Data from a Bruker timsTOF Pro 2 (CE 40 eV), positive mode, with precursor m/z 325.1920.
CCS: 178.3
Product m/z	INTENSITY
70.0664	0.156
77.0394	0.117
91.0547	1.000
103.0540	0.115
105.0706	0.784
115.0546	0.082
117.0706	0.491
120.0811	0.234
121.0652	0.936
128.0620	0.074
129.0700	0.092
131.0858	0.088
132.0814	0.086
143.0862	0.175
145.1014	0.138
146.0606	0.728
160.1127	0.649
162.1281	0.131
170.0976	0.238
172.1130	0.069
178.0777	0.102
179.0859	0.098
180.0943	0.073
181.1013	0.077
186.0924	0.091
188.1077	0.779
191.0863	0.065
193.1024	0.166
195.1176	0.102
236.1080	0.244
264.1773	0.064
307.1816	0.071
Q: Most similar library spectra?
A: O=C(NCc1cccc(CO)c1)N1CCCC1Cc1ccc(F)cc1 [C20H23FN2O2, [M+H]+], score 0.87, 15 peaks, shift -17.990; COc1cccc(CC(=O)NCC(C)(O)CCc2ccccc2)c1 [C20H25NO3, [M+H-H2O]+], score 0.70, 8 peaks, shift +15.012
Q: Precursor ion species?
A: [M+H]+
Q: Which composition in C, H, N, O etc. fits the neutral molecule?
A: C20H24N2O2
Q: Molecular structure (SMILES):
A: O=C(NCc1cccc(CO)c1)N1CCCC(c2ccccc2)C1
